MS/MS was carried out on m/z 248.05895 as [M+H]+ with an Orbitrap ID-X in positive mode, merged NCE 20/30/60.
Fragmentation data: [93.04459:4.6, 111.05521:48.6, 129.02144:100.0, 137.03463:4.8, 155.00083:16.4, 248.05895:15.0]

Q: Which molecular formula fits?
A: C12H10ClN3O
Q: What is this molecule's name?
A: Forchlorfenuron
Q: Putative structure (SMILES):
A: O=C(Nc1ccccc1)Nc1ccnc(Cl)c1
